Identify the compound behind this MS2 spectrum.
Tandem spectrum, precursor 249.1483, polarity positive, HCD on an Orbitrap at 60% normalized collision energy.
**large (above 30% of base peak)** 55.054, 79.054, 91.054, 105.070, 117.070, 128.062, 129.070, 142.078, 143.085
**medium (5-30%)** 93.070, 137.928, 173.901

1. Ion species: [M+H]+
2. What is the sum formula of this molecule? C15H20O3
3. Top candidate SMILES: CC1CCC2C(=C)C(=O)OC23C1CCC1(C)OC13
4. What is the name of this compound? Arteannuin B
5. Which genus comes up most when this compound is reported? Artemisia
